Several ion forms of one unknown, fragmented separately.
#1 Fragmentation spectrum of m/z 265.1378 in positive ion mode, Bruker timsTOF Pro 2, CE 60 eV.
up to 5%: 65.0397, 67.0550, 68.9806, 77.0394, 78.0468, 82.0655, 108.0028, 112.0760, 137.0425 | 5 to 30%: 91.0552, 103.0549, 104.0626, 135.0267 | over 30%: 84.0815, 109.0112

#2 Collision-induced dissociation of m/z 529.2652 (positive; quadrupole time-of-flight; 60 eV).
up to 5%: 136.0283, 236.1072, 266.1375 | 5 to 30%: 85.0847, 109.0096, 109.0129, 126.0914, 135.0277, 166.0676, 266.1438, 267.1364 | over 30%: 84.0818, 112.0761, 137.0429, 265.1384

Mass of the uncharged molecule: 264.1305 from 265.1378 as [M+H]+, 264.1290 from 529.2652 as [2M+H]+.
Question: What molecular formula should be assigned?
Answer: C14H20N2OS
Question: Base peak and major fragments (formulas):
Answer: from the [2M+H]+ precursor, 265.1384 C14H21N2OS+; 137.0429 C8H9S+; 135.0277 C8H7S+; 112.0761 C6H10NO+; 84.0818 C5H10N+
Question: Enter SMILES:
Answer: O=C(NCCSc1ccccc1)C1CCCNC1
Question: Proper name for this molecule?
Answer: (3R)-N-[2-(phenylsulfanyl)ethyl]piperidine-3-carboxamide
